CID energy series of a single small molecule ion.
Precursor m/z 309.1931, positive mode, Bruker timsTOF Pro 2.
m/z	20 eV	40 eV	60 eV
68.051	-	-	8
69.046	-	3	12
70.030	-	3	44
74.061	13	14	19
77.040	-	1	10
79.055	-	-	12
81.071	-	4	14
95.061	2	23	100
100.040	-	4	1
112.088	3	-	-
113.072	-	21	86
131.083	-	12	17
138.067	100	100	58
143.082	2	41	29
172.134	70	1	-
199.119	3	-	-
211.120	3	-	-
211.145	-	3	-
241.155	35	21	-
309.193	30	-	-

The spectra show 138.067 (C6H8N3O+) as the strongest signal at low energy, with 95.061 (C5H7N2+) taking its place at high energy.
- Adduct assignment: [M+H]+
- Best-fit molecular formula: C15H24N4O3
- Molecule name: N-[2-(1H-pyrazol-1-yl)ethyl]-3,7-dioxa-10-azaspiro[5.6]dodecane-10-carboxamide
- Annotation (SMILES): O=C(NCCn1cccn1)N1CCOC2(CCOCC2)CC1
